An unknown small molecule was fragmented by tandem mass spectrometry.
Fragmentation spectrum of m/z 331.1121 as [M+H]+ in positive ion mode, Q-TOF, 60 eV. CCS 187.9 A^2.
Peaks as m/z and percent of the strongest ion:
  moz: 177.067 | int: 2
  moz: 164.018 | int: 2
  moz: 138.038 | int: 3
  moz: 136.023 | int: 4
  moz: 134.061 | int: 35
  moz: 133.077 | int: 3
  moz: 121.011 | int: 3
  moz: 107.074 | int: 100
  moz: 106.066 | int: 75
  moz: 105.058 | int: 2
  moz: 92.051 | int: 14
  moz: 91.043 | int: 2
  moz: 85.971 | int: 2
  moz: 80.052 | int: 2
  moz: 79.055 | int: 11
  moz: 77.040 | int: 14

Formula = C17H18N2O3S
Smiles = COC(=O)c1c(C2CC2)csc1NC(=O)Cc1ccc(C)nc1
Name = methyl 4-cyclopropyl-2-[2-(6-methylpyridin-3-yl)acetamido]thiophene-3-carboxylate
